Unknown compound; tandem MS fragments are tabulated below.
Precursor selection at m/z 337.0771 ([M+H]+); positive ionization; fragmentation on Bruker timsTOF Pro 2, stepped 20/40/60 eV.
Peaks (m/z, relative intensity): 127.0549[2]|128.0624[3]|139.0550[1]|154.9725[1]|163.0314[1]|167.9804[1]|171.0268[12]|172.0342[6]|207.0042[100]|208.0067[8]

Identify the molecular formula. C16H17ClN2O2S. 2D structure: NC(=O)C1CN(Cc2ccc(-c3cccc(Cl)c3)s2)CCO1. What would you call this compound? 4-{[5-(3-chlorophenyl)thiophen-2-yl]methyl}morpholine-2-carboxamide.
